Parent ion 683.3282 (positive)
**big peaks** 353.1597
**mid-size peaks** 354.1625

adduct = [2M+Na]+
formula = C17H22N4O3
instrument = Bruker timsTOF Pro 2
collision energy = stepped 20/40/60 eV
ccs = 257.3
